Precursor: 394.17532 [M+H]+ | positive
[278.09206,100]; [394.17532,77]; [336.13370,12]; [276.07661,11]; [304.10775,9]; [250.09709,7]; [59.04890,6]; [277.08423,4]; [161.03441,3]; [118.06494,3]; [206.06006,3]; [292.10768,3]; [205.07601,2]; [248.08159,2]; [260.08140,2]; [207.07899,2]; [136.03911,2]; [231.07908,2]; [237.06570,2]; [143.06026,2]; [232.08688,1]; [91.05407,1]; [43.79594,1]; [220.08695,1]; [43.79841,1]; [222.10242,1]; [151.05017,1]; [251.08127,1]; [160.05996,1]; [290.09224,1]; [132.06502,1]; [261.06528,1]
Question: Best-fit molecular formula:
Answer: C22H23N3O4
Question: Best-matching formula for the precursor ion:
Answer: C22H24N3O4+
Question: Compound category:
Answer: Benzodiazines
Question: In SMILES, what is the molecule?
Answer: C#Cc1cccc(Nc2ncnc3cc(OCCOC)c(OCCOC)cc23)c1
Question: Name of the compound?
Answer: Erlotinib
Question: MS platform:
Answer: Orbitrap ID-X
Question: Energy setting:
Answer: stepped or merged NCE 20/45/60
